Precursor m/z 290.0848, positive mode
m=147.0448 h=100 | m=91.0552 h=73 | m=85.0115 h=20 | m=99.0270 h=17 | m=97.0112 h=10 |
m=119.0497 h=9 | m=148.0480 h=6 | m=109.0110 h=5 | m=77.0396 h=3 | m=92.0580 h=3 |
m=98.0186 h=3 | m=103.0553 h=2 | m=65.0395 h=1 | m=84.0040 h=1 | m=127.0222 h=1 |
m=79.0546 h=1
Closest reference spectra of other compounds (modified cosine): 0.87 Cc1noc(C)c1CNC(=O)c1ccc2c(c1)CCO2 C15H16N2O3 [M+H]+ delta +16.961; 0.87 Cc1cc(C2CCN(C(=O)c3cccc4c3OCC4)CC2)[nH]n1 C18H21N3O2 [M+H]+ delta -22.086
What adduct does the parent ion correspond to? [M+H]+
Formula: C15H15NO3S
What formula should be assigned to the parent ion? C15H16NO3S+
Class-specific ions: 91.0552 = benzyl/tropylium; 77.0396 = phenyl
Putative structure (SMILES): O=C(NC(CO)c1ccsc1)c1cccc2c1OCC2
Molecule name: N-[2-hydroxy-1-(thiophen-3-yl)ethyl]-2,3-dihydro-1-benzofuran-7-carboxamide
Instrument: Bruker timsTOF Pro 2
CE: 60 eV
Collision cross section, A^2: 162.9
